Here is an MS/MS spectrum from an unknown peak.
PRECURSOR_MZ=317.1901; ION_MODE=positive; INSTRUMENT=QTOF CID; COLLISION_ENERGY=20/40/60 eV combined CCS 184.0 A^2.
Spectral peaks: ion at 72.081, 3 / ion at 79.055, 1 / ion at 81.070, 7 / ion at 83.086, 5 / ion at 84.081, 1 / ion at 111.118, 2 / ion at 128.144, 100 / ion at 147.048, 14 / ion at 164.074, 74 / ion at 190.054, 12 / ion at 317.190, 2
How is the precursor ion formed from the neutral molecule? [M+H]+
Determine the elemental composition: C15H28N2O3S
List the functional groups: urea
Proposed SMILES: CC1CCC(NC(=O)NC2CC2CC(C)(C)C)CS1(=O)=O
Which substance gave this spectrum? rac-3-[(1R,2R)-2-(2,2-dimethylpropyl)cyclopropyl]-1-(6-methyl-1,1-dioxo-1lambda6-thian-3-yl)urea
